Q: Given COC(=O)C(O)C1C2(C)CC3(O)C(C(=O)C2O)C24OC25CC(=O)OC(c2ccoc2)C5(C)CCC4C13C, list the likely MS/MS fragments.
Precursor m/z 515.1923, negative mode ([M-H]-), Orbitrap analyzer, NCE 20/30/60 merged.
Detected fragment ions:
mz 135.045 abund 15 [C8H7O2-] / mz 137.060 abund 79 [C8H9O2-] / mz 139.040 abund 15 [C7H7O3-] / mz 149.061 abund 21 [C9H9O2-] / mz 167.071 abund 11 [C9H11O3-] / mz 177.019 abund 31 / mz 191.071 abund 12 [C11H11O3-] / mz 209.081 abund 45 [C11H13O4-] / mz 237.076 abund 14 [C12H13O5-] / mz 245.081 abund 100 [C14H13O4-] / mz 251.107 abund 14 [C17H15O2-] / mz 347.128 abund 14 [C22H19O4-] / mz 353.138 abund 16 [C21H21O5-] / mz 483.165 abund 18 [C26H27O9-] / mz 515.190 abund 11 [C27H31O10-]
